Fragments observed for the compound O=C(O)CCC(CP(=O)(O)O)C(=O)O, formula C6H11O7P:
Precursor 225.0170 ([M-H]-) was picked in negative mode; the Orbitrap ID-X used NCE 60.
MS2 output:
{"msms": [[59.013,3,"C2H3O2-"],[62.964,100,"O2P-"],[78.959,16,"O3P-"],[90.995,3,"C2H4O2P-"],[119.026,4,"C4H8O2P-"],[134.985,13,"C3H4O4P-"],[145.006,3,"C5H6O3P-"],[146.985,23,"C4H4O4P-"],[163.016,3,"C5H8O4P-"]]}
